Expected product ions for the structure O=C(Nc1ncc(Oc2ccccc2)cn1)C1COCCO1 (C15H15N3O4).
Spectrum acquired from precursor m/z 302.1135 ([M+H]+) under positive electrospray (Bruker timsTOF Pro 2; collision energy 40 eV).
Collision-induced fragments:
87.0447 158
95.0485 33
119.0491 46
135.0433 30
146.0606 80
171.0554 93
173.0714 37
187.0740 46
188.0826 999
200.0821 64
212.0821 148
214.0618 56
214.0983 28
228.0777 491
230.0929 197
240.0775 116
Collision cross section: 171.9
